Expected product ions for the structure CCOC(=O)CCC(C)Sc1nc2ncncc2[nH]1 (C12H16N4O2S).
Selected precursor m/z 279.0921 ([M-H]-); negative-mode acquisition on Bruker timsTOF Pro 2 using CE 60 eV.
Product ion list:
# HIGH (30-100%)
119.036 [C5H3N4-]; 122.989; 151.008 [C5H3N4S-]
# MID (5-30%)
92.025; 95.978; 117.020 [C5HN4-]; 123.997; 148.992 [C5HN4S-]; 150.000
# LOW (0-5%)
90.009; 121.982
CCS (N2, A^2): 164.3
